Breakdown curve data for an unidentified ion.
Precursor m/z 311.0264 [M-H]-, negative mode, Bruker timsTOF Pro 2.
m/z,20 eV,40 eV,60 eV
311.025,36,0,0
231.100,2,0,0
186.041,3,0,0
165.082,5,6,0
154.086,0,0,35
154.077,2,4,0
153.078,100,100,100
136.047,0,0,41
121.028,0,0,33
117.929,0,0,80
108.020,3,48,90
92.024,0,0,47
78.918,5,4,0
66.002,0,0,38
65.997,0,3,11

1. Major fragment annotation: 153.078 C6H9N4O-; 108.020 C4H2N3O-; 92.024 C4H2N3-
2. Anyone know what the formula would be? C10H13BrN6O
3. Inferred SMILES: CN(C)C(=O)c1cn[nH]c1NCc1[nH]ncc1Br
4. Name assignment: 5-{[(4-bromo-1H-pyrazol-5-yl)methyl]amino}-N,N-dimethyl-1H-pyrazole-4-carboxamide
